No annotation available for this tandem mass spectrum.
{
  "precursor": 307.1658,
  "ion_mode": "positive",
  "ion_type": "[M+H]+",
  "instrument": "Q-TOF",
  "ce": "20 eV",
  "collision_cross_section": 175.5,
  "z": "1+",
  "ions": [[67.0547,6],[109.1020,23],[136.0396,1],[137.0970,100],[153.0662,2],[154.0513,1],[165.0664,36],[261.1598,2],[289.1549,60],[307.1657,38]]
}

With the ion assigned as [M+H]+, the free molecule has mass 307.1658 - 1.0073 = 306.1585.
25 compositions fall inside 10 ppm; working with C16H22N2O4 (+1.8 ppm; RDBE 7).
Explained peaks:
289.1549 C16H21N2O3+, loss of water (H2O)
165.0664 C8H9N2O2+, loss of C8H14O2
137.0970 C9H13O+, loss of C7H10N2O3
109.1020 C8H13+, loss of C8H10N2O4
67.0547 C5H7+, loss of C11H16N2O4
Answer: C16H22N2O4, COc1ccnc(C(=O)NCC(C(=O)O)C2CCCCC2)c1
